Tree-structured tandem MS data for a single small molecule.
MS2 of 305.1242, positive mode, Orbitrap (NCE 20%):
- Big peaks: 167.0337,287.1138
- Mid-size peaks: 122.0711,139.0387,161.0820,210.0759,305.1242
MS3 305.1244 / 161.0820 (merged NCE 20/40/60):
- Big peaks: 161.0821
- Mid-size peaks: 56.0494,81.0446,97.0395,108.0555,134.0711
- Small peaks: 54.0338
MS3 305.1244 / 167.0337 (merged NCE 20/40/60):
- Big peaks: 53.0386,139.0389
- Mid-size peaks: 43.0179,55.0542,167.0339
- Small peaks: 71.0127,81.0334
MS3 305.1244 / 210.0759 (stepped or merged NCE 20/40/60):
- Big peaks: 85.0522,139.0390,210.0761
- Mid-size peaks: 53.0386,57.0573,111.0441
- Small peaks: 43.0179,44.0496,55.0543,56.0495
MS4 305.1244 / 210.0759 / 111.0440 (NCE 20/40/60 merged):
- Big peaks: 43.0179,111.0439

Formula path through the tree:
C14H17N4O4+, minus C6H8O4 gives C8H9N4+
C14H17N4O4+, minus C6H10N4 gives C8H7O4+
C14H17N4O4+, minus C4H5N3 gives C10H12NO4+, minus C4H5NO2 gives C6H7O2+
What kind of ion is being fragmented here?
[M+H]+
Predicted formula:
C14H16N4O4
Connectivity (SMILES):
Cc1cc(=O)c(OCC(=O)NCCNc2ncccn2)co1
